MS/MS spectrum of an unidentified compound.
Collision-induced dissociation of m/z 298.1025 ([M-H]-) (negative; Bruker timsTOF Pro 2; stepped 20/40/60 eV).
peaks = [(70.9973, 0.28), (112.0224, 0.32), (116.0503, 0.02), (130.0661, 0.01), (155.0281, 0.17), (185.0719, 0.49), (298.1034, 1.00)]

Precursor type [M-H]-; M(neutral) = 298.1025 + 1.0073 = 299.1098 Da.
There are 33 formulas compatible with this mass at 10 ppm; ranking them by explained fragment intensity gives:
C16H17N3OS +1.8 ppm, 100%
C13H18FN3O2S -2.0 ppm, 100%
C9H14FN9S +7.0 ppm, 100%
Coverage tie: C16H17N3OS and C9H14FN9S. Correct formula C16H17N3OS, mass error +1.8 ppm, RDBE 10.
Annotated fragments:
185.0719 C11H9N2O-, loss of C5H7NS
155.0281 C6H7N2OS-, loss of C10H9N
112.0224 C5H6NS-, loss of C11H10N2O
Answer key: N-[2-(1H-indol-3-yl)ethyl]-2,4-dimethyl-1,3-thiazole-5-carboxamide (C16H17N3OS); SMILES c1ccc2c(CCNC(=O)c3sc(C)nc3C)c[nH]c2c1
